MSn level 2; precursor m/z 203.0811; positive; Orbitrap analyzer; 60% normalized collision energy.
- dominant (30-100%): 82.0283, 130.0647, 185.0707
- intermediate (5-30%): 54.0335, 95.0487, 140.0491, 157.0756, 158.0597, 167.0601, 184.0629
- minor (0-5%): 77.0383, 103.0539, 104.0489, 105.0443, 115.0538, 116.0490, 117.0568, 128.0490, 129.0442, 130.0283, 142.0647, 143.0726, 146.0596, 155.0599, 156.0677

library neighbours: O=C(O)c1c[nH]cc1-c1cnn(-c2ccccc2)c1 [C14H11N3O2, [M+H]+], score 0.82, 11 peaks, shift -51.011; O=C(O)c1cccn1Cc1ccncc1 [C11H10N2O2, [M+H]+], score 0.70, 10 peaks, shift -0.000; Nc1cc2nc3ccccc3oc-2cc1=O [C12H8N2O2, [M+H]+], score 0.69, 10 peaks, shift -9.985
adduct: [M+H]+
candidate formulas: C8H14ClF3 (+1.0 ppm), C11H10N2O2 (-2.0 ppm), C6H11ClN6 (+2.2 ppm); 4 CHNOPSFCl formulas within 5 ppm
formula: C11H10N2O2
precursor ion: C11H11N2O2+
np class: Alkaloids; Anthranilic acid alkaloids; Quinazoline alkaloids
groups: alcohol, benzene ring, pyrimidine
smiles: c1ccc2c(=O)n3c(nc2c1)C(O)CC3
name: Vasicinone
reported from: Justicia adhatoda, Peganum harmala, Peganum nigellastrum, Nitraria sibirica and others
